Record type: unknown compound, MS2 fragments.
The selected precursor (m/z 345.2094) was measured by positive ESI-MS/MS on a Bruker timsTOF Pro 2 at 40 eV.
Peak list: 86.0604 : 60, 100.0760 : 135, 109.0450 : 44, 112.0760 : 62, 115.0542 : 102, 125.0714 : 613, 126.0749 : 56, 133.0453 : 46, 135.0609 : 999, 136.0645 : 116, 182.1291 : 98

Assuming [M+H]+, what neutral mass results? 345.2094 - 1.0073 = 344.2021 Da.
Elemental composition C19H25FN4O (+2.6 ppm, RDBE 9), picked from 31 formulas within 10 ppm.
Annotated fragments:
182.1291 C9H16N3O+, loss of C10H10FN
135.0609 C9H8F+, loss of C10H18N4O
125.0714 C6H9N2O+, loss of C13H17FN2
115.0542 C9H7+, loss of C10H19FN4O
100.0760 C5H10NO+, loss of C14H16FN3; methylene-morpholinium
This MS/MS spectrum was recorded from c1(C2C(CNC3CCc4ccc(F)cc43)OCCN2C)ccnn1C, which has the formula C19H25FN4O.
